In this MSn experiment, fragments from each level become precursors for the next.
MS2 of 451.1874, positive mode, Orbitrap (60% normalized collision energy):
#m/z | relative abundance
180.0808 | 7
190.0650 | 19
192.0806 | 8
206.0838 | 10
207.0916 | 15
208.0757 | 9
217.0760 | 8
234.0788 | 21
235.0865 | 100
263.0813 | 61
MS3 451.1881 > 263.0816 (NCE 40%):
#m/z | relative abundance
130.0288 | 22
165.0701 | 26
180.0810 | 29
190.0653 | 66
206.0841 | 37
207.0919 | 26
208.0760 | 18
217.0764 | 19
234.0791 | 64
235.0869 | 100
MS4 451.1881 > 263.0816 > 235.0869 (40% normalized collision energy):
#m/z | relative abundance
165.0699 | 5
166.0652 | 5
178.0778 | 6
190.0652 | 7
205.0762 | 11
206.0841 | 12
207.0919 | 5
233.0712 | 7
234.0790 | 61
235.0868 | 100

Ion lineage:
C26H23N6O2+ -(C10H12N4)-> C16H11N2O2+ -(CO)-> C15H11N2O+
- What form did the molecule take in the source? [M+H]+
- Best-fit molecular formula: C26H22N6O2
- Deduced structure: N#Cc1cccnc1N1CCN(C(=O)c2cccc(Cc3n[nH]c(=O)c4ccccc34)c2)CC1
